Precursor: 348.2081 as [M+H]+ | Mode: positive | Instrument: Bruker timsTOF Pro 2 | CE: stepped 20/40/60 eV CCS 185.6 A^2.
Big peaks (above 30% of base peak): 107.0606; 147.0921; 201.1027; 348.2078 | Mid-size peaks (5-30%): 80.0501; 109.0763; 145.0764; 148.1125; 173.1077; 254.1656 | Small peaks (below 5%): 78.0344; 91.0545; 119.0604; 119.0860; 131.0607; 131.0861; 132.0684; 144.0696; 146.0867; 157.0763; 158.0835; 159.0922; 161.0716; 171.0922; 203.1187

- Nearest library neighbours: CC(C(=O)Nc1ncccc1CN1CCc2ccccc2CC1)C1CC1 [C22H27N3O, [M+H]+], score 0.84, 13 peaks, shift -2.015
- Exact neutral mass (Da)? 347.1998
- Suggest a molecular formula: C22H25N3O
- Assign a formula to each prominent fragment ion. 254.1656 C16H20N3+; 201.1027 C12H13N2O+; 173.1077 C11H13N2+; 148.1125 C10H14N+; 147.0921 C9H11N2+; 145.0764 C9H9N2+; 107.0606 C6H7N2+; 80.0501 C5H6N+
- Can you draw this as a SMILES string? C#CCCCC(=O)Nc1ncccc1CN1CCc2ccccc2CC1
